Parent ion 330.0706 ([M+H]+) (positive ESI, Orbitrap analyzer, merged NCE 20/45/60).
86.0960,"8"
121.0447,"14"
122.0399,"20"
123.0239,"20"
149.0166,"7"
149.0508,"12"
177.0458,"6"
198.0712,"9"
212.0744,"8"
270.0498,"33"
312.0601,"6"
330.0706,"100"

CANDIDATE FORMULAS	C16H12FN3O2S (-0.3 ppm), C10H17ClF5NOS (-1.9 ppm), C10H15Cl2F2N5O (+3.5 ppm); 42 CHNOPSFCl formulas within 5 ppm
FORMULA	C16H12FN3O2S
SMILES	O=C(O)CSc1nnc(-c2ccc(F)cc2)n1-c1ccccc1
